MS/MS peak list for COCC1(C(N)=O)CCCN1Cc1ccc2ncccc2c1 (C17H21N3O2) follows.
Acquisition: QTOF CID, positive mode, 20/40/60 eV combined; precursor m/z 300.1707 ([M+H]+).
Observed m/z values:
strong (>30%): 142.066
medium (5-30%): 300.171 255.150 141.058 116.052 115.054
weak (<5%): 268.145 144.080 114.092
CCS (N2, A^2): 172.0
